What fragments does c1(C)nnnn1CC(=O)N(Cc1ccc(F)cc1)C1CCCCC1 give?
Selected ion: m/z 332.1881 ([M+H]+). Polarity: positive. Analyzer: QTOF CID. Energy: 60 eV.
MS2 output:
# mass  Height
83.030  14.4
109.045  100.0
